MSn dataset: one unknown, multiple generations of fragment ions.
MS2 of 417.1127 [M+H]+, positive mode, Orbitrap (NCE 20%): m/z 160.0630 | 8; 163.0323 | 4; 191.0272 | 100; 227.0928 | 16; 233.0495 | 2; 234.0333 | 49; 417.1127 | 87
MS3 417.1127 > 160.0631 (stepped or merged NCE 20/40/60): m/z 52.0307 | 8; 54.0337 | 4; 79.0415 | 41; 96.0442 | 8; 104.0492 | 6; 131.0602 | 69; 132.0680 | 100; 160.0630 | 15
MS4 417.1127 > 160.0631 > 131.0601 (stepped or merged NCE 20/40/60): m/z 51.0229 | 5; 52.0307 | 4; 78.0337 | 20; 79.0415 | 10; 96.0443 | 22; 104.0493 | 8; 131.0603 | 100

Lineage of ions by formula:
C21H17N6O2S+ -(C12H9N4OS)-> C9H8N2O+ -(CHO)-> C8H7N2+
{"formula": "C21H16N6O2S", "smiles": "c1cccn2c(=O)cc(CSc3n[nH]c(=O)c4cc(-c5ccc(C)cc5)nn34)nc12"}
